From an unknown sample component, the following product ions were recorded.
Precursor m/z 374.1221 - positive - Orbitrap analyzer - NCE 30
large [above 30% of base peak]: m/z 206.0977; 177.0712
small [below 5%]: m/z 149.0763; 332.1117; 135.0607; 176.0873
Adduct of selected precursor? [M+H]+. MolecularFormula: C20H20FNO3S. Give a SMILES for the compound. CC(=O)Oc1cc2c(s1)CCN(C(C(=O)C1CC1)c1ccccc1F)C2. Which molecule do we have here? Prasugrel.
